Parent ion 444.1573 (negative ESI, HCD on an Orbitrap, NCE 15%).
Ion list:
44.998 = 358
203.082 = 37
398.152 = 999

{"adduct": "[M+HCOO]-", "neutral_mass": "399.1594", "fragments": "398.152 C21H21FN3O4-, 203.082 C11H11N2O2-", "neutral_losses": "CH2O2 (formic acid from the adduct) to 398.152", "formula": "C21H22FN3O4", "groups": "amide, methoxy, benzene ring, pyrimidine, aryl fluoride", "smiles": "CCn1c(=O)c2ccccc2n(CC(=O)NC(C)c2cc(F)ccc2OC)c1=O"}
